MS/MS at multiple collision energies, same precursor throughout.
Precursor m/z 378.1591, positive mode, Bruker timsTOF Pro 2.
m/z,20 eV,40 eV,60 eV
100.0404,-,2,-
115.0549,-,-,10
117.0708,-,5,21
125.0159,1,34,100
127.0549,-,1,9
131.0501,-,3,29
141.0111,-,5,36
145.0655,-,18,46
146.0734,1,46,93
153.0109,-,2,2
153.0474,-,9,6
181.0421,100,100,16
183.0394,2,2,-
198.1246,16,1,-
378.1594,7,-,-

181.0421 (C10H10ClO+) rules the low-energy spectrum, and 125.0159 (C7H6Cl+) rules the high-energy one.
Adduct	[M+H]+
Fragments	198.1246 C9H16N3O2+, 181.0421 C10H10ClO+, 145.0655 C10H9O+, 141.0111 C7H6ClO+, 131.0501 C9H7O+, 125.0159 C7H6Cl+, 117.0708 C9H9+, 115.0549 C9H7+
Formula	C19H24ClN3O3
Smiles	CC(C)(C)c1noc(CCC(=O)NC2CCCOc3cc(Cl)ccc32)n1
Name	3-(3-tert-butyl-1,2,4-oxadiazol-5-yl)-N-(8-chloro-2,3,4,5-tetrahydro-1-benzoxepin-5-yl)propanamide
